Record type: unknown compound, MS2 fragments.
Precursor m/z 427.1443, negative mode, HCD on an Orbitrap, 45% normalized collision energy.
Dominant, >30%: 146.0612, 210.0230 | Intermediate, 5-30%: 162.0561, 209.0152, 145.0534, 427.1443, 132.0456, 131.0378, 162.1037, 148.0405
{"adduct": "[M-H]-", "formula": "C21H24N4O4S", "smiles": "CN1C(=O)Cc2cc(S(=O)(=O)CCC(=O)N3CCN(c4ccccn4)CC3)ccc21", "name": "1-METHYL-5-{3-OXO-3-[4-(PYRIDIN-2-YL)PIPERAZIN-1-YL]PROPANESULFONYL}-2,3-DIHYDRO-1H-INDOL-2-ONE"}
